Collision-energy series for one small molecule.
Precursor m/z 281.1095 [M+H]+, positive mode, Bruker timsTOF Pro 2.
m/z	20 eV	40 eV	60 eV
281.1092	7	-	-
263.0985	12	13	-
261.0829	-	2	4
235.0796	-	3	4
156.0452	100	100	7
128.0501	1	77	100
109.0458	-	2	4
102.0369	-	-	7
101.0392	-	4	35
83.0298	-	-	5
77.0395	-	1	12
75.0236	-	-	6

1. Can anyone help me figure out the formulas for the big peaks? 263.0985 C17H12FN2+, 156.0452 C10H6NO+
2. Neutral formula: C17H13FN2O
3. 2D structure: Cc1cc(F)ccc1NC(=O)c1cccc2cccnc12
